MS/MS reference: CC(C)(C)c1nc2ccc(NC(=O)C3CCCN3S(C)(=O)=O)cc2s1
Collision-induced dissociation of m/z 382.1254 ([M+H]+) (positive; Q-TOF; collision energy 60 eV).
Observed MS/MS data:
mz,intensity,formula
148.044,8,C5H10NO2S+
177.013,38,C8H5N2OS+
191.064,58,C10H11N2S+
203.028,16,C10H7N2OS+
206.088,46,C11H14N2S+
217.044,9,C11H9N2OS+
218.051,62,C11H10N2OS+
233.075,100,C12H13N2OS+
